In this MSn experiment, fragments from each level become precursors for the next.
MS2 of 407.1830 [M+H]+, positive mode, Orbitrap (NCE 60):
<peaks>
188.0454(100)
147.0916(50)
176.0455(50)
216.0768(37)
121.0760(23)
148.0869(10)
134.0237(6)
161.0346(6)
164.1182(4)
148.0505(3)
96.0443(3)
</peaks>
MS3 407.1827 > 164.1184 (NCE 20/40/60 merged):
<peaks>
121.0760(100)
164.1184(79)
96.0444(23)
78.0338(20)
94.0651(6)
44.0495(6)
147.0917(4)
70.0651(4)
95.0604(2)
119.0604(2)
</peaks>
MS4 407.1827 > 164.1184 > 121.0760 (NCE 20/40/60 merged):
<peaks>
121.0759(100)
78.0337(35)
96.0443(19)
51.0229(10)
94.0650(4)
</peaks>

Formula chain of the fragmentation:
C21H23N6O3+ -(C12H9N3O3)-> C9H14N3+ -(C2H5N)-> C7H9N2+
- Best-fit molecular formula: C21H22N6O3
- Which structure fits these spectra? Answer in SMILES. O=C(CCCn1ncn2c(cc3occc32)c1=O)N1CCN(c2ccccn2)CC1
- Name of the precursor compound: 7-{4-OXO-4-[4-(2-PYRIDYL)PIPERAZINO]BUTYL}FURO[2',3':4,5]PYRROLO[1,2-D][1,2,4]TRIAZIN-8(7H)-ONE
